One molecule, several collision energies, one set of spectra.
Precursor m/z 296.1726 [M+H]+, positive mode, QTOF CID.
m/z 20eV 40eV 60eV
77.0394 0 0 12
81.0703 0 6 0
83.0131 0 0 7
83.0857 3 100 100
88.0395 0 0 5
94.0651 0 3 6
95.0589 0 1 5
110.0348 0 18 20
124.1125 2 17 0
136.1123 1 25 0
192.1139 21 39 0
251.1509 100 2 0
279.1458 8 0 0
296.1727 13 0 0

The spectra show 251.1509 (C12H19N4O2+) as the strongest signal at low energy, with 83.0857 (C6H11+) taking its place at high energy.
1. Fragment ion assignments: 251.1509 C12H19N4O2+, 192.1139 C10H14N3O+, 110.0348 C4H4N3O+, 83.0857 C6H11+
2. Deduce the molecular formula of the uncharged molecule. C13H21N5O3
3. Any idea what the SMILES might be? C1CCCC1Cn1nnc(C(=O)NCC(O)C(N)=O)c1C
4. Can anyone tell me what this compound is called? 3-{[1-(cyclopentylmethyl)-5-methyl-1H-1,2,3-triazol-4-yl]formamido}-2-hydroxypropanamide
